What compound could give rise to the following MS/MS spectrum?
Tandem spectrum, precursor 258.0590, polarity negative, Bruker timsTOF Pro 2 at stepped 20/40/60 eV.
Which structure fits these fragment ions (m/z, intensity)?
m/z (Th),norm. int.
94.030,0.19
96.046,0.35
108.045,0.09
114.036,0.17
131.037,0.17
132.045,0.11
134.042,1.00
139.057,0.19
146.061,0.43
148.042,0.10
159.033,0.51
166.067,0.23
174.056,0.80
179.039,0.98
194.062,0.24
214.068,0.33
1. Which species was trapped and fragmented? [M-H]-
2. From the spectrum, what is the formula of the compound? C11H11F2NO4
3. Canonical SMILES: CC1(C(=O)NCc2ccc(C(=O)O)o2)CC1(F)F
